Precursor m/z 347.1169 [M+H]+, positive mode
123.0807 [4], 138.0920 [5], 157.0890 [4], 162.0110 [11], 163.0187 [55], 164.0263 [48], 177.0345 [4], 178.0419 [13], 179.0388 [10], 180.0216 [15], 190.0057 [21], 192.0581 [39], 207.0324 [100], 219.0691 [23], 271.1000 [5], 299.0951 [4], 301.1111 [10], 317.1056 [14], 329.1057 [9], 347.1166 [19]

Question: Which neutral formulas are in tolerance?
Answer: C18H19ClN2O3 (+3.5 ppm), C14H25Cl2FO4 (-5.1 ppm), C9H23N4O6PS (+5.9 ppm), C14H17F3N4OS (+6.1 ppm), C17H16F2N4S (+9.4 ppm); 91 CHNOPSFCl formulas within 10 ppm
Question: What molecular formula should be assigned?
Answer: C18H19ClN2O3
Question: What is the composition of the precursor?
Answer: C18H20ClN2O3+
Question: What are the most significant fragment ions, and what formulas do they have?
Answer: 317.1056 C17H18ClN2O2+; 301.1111 C17H18ClN2O+; 219.0691 C12H12ClN2+; 207.0324 C10H8ClN2O+; 190.0057 C10H5ClNO+; 179.0388 C9H8ClN2+; 164.0263 C9H7ClN+; 162.0110 C9H5ClN+
Question: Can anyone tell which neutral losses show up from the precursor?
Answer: CH2O (formaldehyde) to 317.1056
Question: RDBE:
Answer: 10
Question: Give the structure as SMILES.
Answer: C1CC2(CCO1)OCCC2NC(=O)c1ccnc2cc(Cl)ccc12
Question: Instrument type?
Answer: Bruker timsTOF Pro 2
Question: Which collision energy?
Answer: 40 eV
